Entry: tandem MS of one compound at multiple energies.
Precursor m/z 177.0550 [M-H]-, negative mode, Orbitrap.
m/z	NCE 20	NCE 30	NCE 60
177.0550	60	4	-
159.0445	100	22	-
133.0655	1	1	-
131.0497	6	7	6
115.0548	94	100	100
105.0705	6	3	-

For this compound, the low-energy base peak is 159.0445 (C10H7O2-) and the high-energy base peak is 115.0548 (C9H7-).
Question: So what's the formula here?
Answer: C10H10O3
Question: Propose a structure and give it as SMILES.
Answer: O=C(O)C1(O)Cc2ccccc2C1
